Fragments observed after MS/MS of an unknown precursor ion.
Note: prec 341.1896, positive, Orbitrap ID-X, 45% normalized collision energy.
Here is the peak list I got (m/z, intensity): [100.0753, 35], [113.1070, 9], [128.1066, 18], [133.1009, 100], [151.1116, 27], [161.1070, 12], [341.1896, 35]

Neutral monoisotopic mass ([M+H]+): 341.1896 - 1.0073 = 340.1823 Da
formula_candidates=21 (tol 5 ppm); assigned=C17H28N2O3S; error=+0.8 ppm; rdbe=5
Formulas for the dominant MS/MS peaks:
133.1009 C10H13+, loss of C7H16N2O3S
128.1066 C7H14NO+, loss of C10H15NO2S
113.1070 C6H13N2+, loss of C11H16O3S
100.0753 C5H10NO+, loss of C12H19NO2S; methylene-morpholinium
Q: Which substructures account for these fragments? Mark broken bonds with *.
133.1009 *c1c(C)c(C)cc(C)c1C
128.1066 *CCCN1CCOCC1
100.0753 *CN1CCOCC1
Match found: C17H28N2O3S / Cc1cc(C)c(C)c(S(=O)(=O)NCCCN2CCOCC2)c1C
